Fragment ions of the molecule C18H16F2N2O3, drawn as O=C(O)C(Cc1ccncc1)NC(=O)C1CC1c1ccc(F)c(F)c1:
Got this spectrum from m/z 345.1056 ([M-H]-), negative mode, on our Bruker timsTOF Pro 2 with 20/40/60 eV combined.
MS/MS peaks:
TALL (over 30%): 92.0509 [C6H6N-], 148.0402 [C8H6NO2-], 196.0582 [C10H8F2NO-], 345.1065 [C18H15F2N2O3-] | MEDIUM (5 to 30%): 78.0351 [C5H4N-], 104.0509 [C7H6N-], 301.1161 [C17H15F2N2O-] | SHORT (up to 5%): 119.0611 [C7H7N2-]
CCS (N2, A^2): 184.1
